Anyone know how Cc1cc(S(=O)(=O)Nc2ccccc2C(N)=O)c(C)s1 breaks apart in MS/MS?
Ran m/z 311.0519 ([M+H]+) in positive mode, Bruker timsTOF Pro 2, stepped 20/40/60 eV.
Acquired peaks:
92.0259 37
111.0264 124 C6H7S+
119.0373 73 C7H5NO+
120.0445 83 C7H6NO+
154.0642 32
168.0809 69
174.9900 64 C6H7O2S2+
182.0611 42
196.0753 213
197.0839 263
215.0423 136
230.0637 999
232.0594 49
